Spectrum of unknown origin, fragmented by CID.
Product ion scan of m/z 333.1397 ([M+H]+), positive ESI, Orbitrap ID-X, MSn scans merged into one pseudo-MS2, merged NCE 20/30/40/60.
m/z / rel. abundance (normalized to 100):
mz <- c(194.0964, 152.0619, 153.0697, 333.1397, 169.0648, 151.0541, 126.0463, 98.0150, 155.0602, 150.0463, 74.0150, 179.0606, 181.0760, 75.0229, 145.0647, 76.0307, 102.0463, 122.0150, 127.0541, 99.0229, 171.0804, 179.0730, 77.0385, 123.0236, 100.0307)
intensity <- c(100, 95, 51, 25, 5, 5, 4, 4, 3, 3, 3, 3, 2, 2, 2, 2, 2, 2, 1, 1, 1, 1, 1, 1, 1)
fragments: 194.0964 C14H12N+; 153.0697 C12H9+; 152.0619 C12H8+
formula: C21H17FN2O
rdbe: 14
groups: amide, benzene ring, aryl fluoride
smiles: CC(=NNC(=O)c1cccc(F)c1)c1ccc(-c2ccccc2)cc1
